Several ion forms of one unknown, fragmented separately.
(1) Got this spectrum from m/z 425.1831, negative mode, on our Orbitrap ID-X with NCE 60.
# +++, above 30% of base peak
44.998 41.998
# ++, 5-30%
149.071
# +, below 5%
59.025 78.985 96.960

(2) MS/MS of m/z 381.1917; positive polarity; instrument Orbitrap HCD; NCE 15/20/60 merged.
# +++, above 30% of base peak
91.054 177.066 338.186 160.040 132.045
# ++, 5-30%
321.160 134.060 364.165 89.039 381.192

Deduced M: 380.1849 from 425.1831 as [M+HCOO]-, 380.1844 from 381.1917 as [M+H]+.
Question: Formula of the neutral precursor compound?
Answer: C21H24N4O3
Question: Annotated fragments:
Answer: from the [M+HCOO]- precursor, 149.071 C8H9N2O-, 59.025 CH3N2O-, 41.998 CNO-
Question: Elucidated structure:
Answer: C1(=O)CC(CNC(=O)c2ccc(CNC(N)=O)cc2)CN1Cc1ccccc1
